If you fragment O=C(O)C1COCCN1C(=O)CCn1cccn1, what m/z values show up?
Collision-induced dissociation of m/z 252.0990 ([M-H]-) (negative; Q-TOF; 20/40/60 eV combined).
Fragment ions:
HIGH, > 30 %: 67.029 130.051 139.051 | MID, 5–30 %: 184.062 252.098 | LOW, ≤ 5 %: 71.012
Ion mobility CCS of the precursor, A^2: 167.4
